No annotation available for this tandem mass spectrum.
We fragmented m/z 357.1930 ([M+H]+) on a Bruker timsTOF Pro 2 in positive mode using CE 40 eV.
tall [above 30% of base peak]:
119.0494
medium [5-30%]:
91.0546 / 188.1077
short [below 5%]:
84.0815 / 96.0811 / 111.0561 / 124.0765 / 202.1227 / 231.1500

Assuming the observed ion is [M+H]+, M is 357.1930 - 1.0073 = 356.1857 Da.
Accurate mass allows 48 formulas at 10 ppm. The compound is C19H24N4O3 (+2.5 ppm, 10 rings plus double bonds).
Given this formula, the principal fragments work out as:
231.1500 C14H19N2O+, loss of C5H6N2O2
188.1077 C12H14NO+, loss of C7H11N3O2
119.0494 C8H7O+, loss of C11H18N4O2
96.0811 C6H10N+, loss of C13H15N3O3
91.0546 C7H7+, loss of C12H18N4O3
Our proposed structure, Cc1cc(NC(=O)CN2CCC(NC(=O)c3ccccc3C)CC2)no1, matches the formula C19H24N4O3.
